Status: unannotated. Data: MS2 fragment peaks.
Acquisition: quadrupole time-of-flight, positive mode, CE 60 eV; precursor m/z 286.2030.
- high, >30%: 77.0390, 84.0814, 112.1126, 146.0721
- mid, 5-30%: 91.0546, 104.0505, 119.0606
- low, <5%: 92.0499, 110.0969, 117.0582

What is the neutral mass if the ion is [M+H]+? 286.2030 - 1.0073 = 285.1957 Da.
We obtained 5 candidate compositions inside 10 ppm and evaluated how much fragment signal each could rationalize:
C16H23N5 +1.3 ppm, 100%
C13H24FN5O -2.7 ppm, 57%
C15H28ClN3 -5.1 ppm, 37%
C15H27NO4 +6.0 ppm, 37%
C10H25F2N5O2 -6.7 ppm, 0%
The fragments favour C16H23N5 (+1.3 ppm; RDBE 8).
Fragment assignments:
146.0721 C8H8N3+, loss of C8H16N2
112.1126 C7H14N+, loss of C9H10N4
92.0499 C6H6N+, loss of C10H18N4
84.0814 C5H10N+, loss of C11H14N4; tetrahydropyridinium (piperidine type)
77.0390 C6H5+, loss of C10H19N5; phenyl
Likely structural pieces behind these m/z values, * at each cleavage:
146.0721 *c1nncn1-c1ccccc1
112.1126 *C1CCN(C)C(C)C1
77.0390 *c1ccccc1
Pretty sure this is CC1CC(NCc2nncn2-c2ccccc2)CCN1C - formula checks out as C16H23N5.
Be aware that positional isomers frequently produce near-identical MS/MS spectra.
